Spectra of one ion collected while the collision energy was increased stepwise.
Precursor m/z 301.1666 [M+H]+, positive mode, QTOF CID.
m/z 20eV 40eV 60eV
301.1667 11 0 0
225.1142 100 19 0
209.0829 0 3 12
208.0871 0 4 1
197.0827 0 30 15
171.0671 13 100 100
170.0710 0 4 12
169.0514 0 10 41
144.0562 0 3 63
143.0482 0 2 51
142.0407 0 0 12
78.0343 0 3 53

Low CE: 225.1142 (C13H13N4+) most intense. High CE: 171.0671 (C9H7N4+) most intense.
{"fragments": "225.1142 C13H13N4+, 209.0829 C12H9N4+, 197.0827 C11H9N4+, 171.0671 C9H7N4+, 170.0710 C10H8N3+, 169.0514 C9H5N4+, 144.0562 C8H6N3+, 142.0407 C8H4N3+", "formula": "C16H20N4O2", "smiles": "N#Cc1c(N2CCC(OCCCO)CC2)nc2ccccn12"}
